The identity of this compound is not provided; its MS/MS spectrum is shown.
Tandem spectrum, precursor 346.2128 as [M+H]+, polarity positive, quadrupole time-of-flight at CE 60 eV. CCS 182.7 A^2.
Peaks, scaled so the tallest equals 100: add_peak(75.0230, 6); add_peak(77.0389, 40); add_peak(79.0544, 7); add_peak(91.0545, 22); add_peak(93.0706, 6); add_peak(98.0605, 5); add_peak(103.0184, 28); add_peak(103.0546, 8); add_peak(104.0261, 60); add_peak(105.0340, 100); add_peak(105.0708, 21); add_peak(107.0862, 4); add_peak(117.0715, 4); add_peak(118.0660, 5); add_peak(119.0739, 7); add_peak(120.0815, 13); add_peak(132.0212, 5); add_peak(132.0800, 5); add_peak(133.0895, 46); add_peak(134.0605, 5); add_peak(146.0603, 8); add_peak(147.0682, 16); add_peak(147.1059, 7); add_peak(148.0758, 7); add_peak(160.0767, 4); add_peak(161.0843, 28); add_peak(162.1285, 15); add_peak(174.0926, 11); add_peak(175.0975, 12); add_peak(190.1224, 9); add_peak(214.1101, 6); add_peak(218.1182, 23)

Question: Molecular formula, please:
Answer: C19H27N3O3
Question: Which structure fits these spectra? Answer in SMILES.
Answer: CCCN(CC)C(=O)c1ccc(C(=O)NCC2CCCC(=O)N2)cc1
